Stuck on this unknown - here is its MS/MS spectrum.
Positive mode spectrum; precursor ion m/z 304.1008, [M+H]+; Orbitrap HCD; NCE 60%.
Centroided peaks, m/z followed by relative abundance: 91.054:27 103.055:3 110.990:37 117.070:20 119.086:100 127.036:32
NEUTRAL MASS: 303.0929
PRECURSOR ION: C16H18NO3S+
FRAGMENTS: 119.086 C9H11+, 117.070 C9H9+, 110.990 C5H3OS+, 91.054 C7H7+
DIAGNOSTIC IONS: 91.054 = benzyl/tropylium
FORMULA: C16H17NO3S
RDBE: 9
GROUPS: ester, amide, benzene ring, thiophene
SMILES: Cc1ccc(C(C)NC(=O)COC(=O)c2cccs2)cc1
